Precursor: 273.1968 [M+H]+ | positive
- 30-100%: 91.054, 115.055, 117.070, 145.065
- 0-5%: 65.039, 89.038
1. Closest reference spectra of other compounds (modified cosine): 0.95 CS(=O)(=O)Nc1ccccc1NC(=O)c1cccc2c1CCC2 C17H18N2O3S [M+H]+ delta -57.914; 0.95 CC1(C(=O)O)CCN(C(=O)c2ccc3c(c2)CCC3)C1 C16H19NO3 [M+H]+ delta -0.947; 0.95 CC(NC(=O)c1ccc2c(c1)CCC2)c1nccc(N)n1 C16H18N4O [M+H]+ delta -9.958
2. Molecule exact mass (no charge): 272.1889
3. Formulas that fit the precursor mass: C14H25FN2O2 (-1.8 ppm), C17H24N2O (+2.4 ppm), C12H24F4N2 (+7.2 ppm); 8 CHNOPSFCl formulas within 10 ppm
4. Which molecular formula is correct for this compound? C17H24N2O
5. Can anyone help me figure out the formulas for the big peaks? 145.065 C10H9O+, 117.070 C9H9+, 115.055 C9H7+, 91.054 C7H7+
6. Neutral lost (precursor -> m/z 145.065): C7H16N2
7. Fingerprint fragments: 91.054 = benzyl/tropylium
8. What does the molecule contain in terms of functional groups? amide, tertiary amine, benzene ring
9. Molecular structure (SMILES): C1CCc2ccc(C(=O)NCC(C3CC3)N(C)C)cc21
10. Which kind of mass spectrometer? Bruker timsTOF Pro 2
11. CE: 60 eV
12. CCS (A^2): 171.6
